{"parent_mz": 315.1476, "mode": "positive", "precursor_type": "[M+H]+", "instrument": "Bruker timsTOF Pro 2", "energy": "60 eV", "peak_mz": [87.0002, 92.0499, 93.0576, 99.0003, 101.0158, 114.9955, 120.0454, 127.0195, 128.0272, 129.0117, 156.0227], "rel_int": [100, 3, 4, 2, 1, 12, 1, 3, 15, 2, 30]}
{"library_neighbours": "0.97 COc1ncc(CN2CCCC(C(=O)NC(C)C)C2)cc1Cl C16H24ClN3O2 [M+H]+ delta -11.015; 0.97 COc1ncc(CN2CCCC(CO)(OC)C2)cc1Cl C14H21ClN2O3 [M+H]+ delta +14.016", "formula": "C15H23ClN2O3", "fragments": "156.0227 C7H7ClNO+; 128.0272 C6H7ClN+; 93.0576 C6H7N+", "groups": "alcohol, methoxy, tertiary amine, pyridine, pyrrolidine, aryl chloride", "smiles": "COc1ncc(CN2CC(C)(CO)C(C)(CO)C2)cc1Cl"}
